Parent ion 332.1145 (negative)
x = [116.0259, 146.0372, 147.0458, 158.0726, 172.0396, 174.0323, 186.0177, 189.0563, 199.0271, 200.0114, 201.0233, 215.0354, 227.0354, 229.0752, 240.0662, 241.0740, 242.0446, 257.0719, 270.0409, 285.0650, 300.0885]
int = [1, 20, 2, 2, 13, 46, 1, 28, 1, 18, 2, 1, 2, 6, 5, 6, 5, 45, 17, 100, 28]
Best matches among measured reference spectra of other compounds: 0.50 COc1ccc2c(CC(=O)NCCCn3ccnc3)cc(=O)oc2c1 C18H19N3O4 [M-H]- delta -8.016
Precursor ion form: [M-H]-
Assigned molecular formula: C17H19NO6
What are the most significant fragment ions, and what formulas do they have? 300.0885 C16H14NO5-; 285.0650 C15H11NO5-; 257.0719 C14H11NO4-; 200.0114 C11H4O4-; 189.0563 C11H9O3-; 174.0323 C10H6O3-; 172.0396 C10H6NO2-; 146.0372 C9H6O2-
What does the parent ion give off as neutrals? CH4O (methanol) to 300.0885
Which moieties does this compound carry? ester, amide, methoxy, benzene ring
Which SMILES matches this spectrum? COC(=O)C(C)(C)NC(=O)Cc1cc(=O)oc2cc(OC)ccc12
Which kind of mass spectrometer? Bruker timsTOF Pro 2
Which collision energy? 40 eV
CCS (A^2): 186.4
